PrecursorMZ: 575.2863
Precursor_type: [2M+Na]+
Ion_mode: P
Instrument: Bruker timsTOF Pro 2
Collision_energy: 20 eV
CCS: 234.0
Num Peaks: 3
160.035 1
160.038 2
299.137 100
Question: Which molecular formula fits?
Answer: C15H20N2O3
Question: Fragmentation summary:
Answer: 299.137 C15H20N2NaO3+
Question: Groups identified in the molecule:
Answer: carboxylic acid, amide, pyridine
Question: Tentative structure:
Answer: Cc1cccc(C(=O)N(CC(=O)O)C2CCCCC2)n1
Question: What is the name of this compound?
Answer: 2-[N-cyclohexyl-1-(6-methylpyridin-2-yl)formamido]acetic acid
